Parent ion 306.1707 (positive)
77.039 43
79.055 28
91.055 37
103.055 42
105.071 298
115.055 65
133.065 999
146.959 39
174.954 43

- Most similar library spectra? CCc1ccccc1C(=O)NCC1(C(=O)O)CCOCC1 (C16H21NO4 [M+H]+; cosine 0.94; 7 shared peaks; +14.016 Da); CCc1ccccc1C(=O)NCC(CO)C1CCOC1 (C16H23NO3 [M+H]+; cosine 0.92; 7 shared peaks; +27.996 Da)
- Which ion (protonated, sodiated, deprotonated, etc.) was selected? [M+H]+
- Exact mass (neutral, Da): 305.1627
- Give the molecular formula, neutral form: C17H23NO4
- Product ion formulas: 133.065 C9H9O+, 115.055 C9H7+, 105.071 C8H9+
- SMILES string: O=C(O)C1(COC)CCCN(C(=O)c2ccccc2CC)C1
- MS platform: Bruker timsTOF Pro 2
- Which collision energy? 40 eV
- CCS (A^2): 166.2
